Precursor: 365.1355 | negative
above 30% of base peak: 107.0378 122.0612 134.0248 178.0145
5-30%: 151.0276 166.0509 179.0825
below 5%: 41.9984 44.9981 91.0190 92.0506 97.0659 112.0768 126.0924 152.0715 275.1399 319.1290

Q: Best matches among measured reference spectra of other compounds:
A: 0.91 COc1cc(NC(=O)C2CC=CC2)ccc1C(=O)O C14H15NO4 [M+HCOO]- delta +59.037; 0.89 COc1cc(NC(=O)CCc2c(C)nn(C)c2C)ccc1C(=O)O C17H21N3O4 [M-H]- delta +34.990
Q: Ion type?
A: [M+HCOO]-
Q: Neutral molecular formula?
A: C16H20N2O5
Q: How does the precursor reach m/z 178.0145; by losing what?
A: C9H17NO3
Q: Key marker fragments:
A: 41.9984 = cyanate
Q: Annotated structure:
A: COc1cc(NC(=O)CN2CCCCCC2=O)ccc1C(=O)O
Q: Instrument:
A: Orbitrap ID-X
Q: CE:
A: NCE 60%
